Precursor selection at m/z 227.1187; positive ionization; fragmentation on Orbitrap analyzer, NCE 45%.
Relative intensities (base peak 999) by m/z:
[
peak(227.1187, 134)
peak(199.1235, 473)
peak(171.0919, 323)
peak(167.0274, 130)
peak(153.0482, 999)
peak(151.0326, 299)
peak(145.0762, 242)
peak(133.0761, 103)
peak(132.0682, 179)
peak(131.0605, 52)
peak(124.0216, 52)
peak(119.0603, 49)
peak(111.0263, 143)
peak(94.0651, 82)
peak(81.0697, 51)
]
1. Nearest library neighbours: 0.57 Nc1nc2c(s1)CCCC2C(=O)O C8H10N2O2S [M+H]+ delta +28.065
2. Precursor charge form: [M+H-H2O]+
3. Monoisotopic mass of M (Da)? 244.1212
4. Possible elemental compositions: C9H19F3N2S (-0.5 ppm), C14H16N2O2 (+3.3 ppm), C13H21ClO2 (-4.2 ppm); 7 CHNOPSFCl formulas within 5 ppm
5. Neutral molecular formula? C14H16N2O2
6. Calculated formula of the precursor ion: C14H15N2O+
7. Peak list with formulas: 199.1235 C13H15N2+, 171.0919 C11H11N2+, 145.0762 C9H9N2+, 133.0761 C8H9N2+, 132.0682 C8H8N2+, 131.0605 C8H7N2+, 119.0603 C7H7N2+, 81.0697 C6H9+
8. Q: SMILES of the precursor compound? C1(c2nc3ccccc3[nH]2)CCCCC1C(=O)O
